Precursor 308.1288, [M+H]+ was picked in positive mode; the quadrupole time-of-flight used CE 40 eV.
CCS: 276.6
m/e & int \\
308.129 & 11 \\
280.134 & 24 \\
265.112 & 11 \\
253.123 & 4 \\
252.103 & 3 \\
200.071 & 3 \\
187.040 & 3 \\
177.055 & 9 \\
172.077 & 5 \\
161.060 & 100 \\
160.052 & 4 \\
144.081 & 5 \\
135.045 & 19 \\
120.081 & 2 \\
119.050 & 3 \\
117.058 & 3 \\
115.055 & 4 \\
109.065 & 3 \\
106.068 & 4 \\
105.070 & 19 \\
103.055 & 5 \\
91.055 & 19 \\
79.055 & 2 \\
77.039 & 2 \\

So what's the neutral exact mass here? 307.1208. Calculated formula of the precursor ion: C19H18NO3+. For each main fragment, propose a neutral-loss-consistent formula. 280.134 C18H18NO2+; 265.112 C17H15NO2+; 161.060 C10H9O2+; 105.070 C8H9+; 91.055 C7H7+. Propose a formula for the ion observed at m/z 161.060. C10H9O2+. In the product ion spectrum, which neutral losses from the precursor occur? CO (carbon monoxide) to 280.134. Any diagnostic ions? 91.055 = benzyl/tropylium. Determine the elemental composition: C19H17NO3. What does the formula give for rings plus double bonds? 12. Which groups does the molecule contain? amide; benzene ring. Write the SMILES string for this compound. CCc1ccc(NC(=O)c2cc(=O)c3cc(C)ccc3o2)cc1. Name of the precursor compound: N-(4-ethylphenyl)-6-methyl-4-oxo-4H-chromene-2-carboxamide.
